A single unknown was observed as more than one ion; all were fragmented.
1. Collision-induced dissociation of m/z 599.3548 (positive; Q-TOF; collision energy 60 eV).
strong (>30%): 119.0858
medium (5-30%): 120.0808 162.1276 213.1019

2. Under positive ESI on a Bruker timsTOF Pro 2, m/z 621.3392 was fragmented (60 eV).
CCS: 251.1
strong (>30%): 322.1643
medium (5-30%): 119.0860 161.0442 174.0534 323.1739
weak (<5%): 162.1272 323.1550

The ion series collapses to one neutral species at 299.1738 from 599.3548 as [2M+H]+, 299.1750 from 621.3392 as [2M+Na]+.
Assigned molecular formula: C16H21N5O
Peak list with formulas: from the [2M+H]+ precursor, 162.1276 C11H16N+; 119.0858 C9H11+
Putative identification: 3-({[(2,5-dimethylphenyl)methyl](methyl)amino}methyl)-5H,6H,7H,8H-[1,2,4]triazolo[4,3-a]pyrazin-8-one
Identify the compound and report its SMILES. Cc1ccc(C)c(CN(C)Cc2nnc3n2CCNC3=O)c1
